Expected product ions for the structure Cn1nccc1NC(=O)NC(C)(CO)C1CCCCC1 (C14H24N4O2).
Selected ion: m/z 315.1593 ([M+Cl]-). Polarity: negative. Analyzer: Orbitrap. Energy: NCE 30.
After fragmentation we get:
41.9982 : 6 [CNO-] | 96.0565 : 11 [C4H6N3-] | 182.1188 : 100 [C10H16NO2-] |
279.1838 : 16 [C14H23N4O2-]
